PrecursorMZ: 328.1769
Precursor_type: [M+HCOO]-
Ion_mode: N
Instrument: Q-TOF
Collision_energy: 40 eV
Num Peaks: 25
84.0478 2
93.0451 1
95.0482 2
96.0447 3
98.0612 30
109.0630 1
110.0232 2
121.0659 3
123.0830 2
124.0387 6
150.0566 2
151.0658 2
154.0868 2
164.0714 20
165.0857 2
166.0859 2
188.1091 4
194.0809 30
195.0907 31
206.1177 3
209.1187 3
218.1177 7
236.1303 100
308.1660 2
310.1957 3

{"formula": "C15H25NO4", "smiles": "CCOC1CC(O)(CNC(=O)C2CC23CCOCC3)C1"}
